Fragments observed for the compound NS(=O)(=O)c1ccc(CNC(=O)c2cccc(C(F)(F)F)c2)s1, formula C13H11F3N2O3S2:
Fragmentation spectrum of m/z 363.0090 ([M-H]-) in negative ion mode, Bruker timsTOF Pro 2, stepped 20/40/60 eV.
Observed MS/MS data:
<data>
<p m_z="77.966" i="4"/>
<p m_z="79.982" i="23"/>
<p m_z="161.969" i="32"/>
<p m_z="188.033" i="14"/>
<p m_z="282.021" i="40"/>
<p m_z="363.010" i="100"/>
</data>
Ion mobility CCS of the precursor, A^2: 184.6
